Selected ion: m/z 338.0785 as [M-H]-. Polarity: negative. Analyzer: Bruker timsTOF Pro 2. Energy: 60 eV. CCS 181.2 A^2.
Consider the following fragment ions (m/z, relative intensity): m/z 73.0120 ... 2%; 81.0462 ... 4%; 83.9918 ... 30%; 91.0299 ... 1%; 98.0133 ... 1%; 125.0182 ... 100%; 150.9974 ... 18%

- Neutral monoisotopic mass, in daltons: 339.0853
- PRECURSOR_FORMULA: C15H14F2N3O2S-
- What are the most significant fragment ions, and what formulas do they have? 150.9974 C6H3N2OS-, 125.0182 C5H5N2S-, 83.9918 C3H2NS-
- What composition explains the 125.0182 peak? C5H5N2S-
- To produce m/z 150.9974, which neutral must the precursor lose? C9H11F2NO
- Anyone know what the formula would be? C15H15F2N3O2S
- DBE: 9
- Which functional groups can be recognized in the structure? urea; benzene ring; thiazole; aryl fluoride
- Structure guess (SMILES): O=C(NCCc1cc(F)ccc1F)Nc1nc2c(s1)COCC2
